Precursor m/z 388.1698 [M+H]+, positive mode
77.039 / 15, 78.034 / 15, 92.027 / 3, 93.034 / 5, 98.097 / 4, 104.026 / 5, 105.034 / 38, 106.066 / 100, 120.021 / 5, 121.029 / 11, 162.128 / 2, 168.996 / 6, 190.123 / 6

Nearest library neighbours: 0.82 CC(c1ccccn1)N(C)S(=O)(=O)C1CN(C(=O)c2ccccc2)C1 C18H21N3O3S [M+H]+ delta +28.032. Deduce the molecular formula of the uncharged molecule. C20H25N3O3S. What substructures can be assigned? amide, sulfonamide, benzene ring, pyridine. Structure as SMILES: O=C(NCCc1ccccn1)c1cccc(S(=O)(=O)N2CCCCCC2)c1. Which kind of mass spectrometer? Bruker timsTOF Pro 2. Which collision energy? 60 eV. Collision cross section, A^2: 203.1.
